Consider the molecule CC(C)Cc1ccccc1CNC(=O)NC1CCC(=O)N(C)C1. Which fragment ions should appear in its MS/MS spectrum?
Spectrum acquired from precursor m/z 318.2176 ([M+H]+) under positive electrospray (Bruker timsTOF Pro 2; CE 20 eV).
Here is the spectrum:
	98.0608 <5>
	105.0707 <66>
	112.0764 <20>
	119.0860 <4>
	129.1029 <100>
	147.1176 <53>
	155.0820 <4>
	172.1092 <3>
	287.1766 <8>
	318.2185 <50>
